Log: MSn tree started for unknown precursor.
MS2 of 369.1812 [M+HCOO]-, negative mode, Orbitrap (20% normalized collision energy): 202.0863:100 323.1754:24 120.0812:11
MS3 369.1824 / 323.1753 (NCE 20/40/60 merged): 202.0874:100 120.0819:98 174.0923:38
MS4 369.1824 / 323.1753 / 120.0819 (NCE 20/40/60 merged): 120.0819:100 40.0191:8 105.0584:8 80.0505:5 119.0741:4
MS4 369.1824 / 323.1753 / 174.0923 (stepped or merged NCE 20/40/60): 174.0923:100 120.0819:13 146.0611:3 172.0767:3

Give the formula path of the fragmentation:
C21H25N2O4-, minus CH2O2 gives C20H23N2O2-, minus C12H13NO2 gives C8H10N-
C21H25N2O4-, minus CH2O2 gives C20H23N2O2-, minus C9H11NO gives C11H12NO-
Question: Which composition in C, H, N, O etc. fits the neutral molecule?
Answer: C20H24N2O2
Question: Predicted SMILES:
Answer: Cc1cc(C)cc(NC(=O)CCC(=O)Nc2cc(C)cc(C)c2)c1
